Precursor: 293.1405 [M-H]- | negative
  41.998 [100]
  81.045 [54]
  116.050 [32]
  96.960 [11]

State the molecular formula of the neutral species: C17H18N4O. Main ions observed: 116.050 C8H6N-, 81.045 C4H5N2-, 41.998 CNO-. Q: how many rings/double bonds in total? 11. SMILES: O=C(Cn1ccc2ccccc21)NC1CCn2ccnc2C1. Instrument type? Orbitrap ID-X. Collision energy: 60% (normalized).
